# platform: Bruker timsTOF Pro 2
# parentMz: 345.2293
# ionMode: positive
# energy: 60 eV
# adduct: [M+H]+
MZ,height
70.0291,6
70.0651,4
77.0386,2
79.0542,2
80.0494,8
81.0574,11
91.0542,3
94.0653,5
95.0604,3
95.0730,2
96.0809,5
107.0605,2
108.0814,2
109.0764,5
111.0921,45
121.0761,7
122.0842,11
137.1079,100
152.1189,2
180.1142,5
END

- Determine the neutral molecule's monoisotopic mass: 344.2212
- Looking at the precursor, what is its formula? C19H29N4O2+
- Note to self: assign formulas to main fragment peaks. 137.1079 C8H13N2+; 122.0842 C7H10N2+; 121.0761 C7H9N2+; 111.0921 C6H11N2+; 80.0494 C5H6N+
- Note: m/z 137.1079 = C8H13N2+
- The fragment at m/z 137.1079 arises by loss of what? C11H16N2O2
- Molecular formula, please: C19H28N4O2
- How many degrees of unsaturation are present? 8
- functional_groups: urea; benzene ring; pyrazole
- Give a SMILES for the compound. Cc1cccc(OCC(C)NC(=O)NC(C)c2c(C)nn(C)c2C)c1
